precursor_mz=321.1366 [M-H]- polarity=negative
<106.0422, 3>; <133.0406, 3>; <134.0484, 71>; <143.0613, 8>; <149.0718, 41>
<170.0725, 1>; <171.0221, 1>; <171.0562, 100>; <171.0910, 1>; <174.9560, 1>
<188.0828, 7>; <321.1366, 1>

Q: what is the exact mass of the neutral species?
322.1430
Which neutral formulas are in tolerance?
C11H18N10S (+0.7 ppm), C18H18N4O2 (+2.8 ppm), C10H19F5N4O2 (+3.3 ppm), C14H23FO7 (+3.4 ppm), C12H20F2N4O4 (-4.3 ppm); 21 CHNOPSFCl formulas within 5 ppm
Candidate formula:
C18H18N4O2
Assigned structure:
COc1ccc(C=NNC(=O)CCc2nc3ccccc3[nH]2)cc1
Instrument:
Orbitrap ID-X
CE:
30% (normalized)
